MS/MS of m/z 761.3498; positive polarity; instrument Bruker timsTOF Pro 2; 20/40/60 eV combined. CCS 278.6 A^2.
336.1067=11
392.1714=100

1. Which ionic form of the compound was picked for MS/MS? [2M+Na]+
2. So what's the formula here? C19H23N5O3
3. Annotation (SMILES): O(CC(=O)Nc1cc(-c2ccccc2)nn1C(C)(C)C)Cc1nc(C)no1
4. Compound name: N-(1-tert-butyl-3-phenyl-1H-pyrazol-5-yl)-2-[(3-methyl-1,2,4-oxadiazol-5-yl)methoxy]acetamide
